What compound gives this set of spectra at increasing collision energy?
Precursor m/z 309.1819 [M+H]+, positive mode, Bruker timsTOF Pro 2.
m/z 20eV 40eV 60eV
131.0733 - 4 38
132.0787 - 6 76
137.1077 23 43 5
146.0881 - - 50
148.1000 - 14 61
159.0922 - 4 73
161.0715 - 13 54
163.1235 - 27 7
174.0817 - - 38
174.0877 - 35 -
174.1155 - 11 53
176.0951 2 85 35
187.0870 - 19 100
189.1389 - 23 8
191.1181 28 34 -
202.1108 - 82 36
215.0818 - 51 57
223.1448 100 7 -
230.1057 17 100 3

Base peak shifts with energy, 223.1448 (C12H19N2O2+) first, then 187.0870 (C11H11N2O+) at the top of the ramp.
FORMULA: C16H24N2O4
SMILES: COC(C)C(=O)Nc1cc(C)c(NC(=O)C(C)OC)cc1C
